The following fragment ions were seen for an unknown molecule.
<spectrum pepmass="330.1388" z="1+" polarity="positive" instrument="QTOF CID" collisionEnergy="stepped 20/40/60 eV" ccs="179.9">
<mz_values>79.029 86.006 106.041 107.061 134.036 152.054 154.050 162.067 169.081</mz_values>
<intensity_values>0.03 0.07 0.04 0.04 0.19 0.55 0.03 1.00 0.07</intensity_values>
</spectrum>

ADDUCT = [M+H]+
FRAGMENTS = 169.081 C8H13N2S+; 162.067 C8H8N3O+; 152.054 C8H10NS+; 134.036 C6H4N3O+; 107.061 C6H7N2+; 106.041 C5H4N3+; 86.006 C3H4NS+; 79.029 C4H3N2+
FORMULA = C16H19N5OS
RDBE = 10
GROUPS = urea, thiazole, pyrimidine
SMILES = O=C(Nc1cnc(C2CC2)nc1)NC1(c2nccs2)CCCC1
NAME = 1-(2-cyclopropylpyrimidin-5-yl)-3-[1-(1,3-thiazol-2-yl)cyclopentyl]urea
